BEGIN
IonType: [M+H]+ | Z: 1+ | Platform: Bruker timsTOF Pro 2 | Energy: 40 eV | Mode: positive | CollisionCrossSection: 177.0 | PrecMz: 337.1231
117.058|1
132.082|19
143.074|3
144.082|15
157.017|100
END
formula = C16H18ClFN4O
smiles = c1(Cl)c(C(=O)N2CCC(F)(c3cccnc3)CC2)nn(C)c1C
name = 3-[1-(4-chloro-1,5-dimethyl-1H-pyrazole-3-carbonyl)-4-fluoropiperidin-4-yl]pyridine
